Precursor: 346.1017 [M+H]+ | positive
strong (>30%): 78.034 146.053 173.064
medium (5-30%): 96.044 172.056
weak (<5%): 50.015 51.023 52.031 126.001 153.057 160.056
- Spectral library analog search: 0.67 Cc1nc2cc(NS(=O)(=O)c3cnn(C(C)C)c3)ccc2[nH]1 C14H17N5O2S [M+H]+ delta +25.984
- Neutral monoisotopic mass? 345.0947
- Candidate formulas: C17H16FN3O2S (-0.9 ppm), C10H19ClF2N5O2P (+3.3 ppm), C12H11F4N7O (-4.9 ppm); 44 CHNOPSFCl formulas within 5 ppm
- From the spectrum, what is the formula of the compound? C17H16FN3O2S
- Structure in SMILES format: c1ncccc1S(=O)(=O)n1cc(CNC)cc1-c1ccccc1F
- Name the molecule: Vonoprazan
- MS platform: Orbitrap ID-X
- Which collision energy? 60% (normalized)
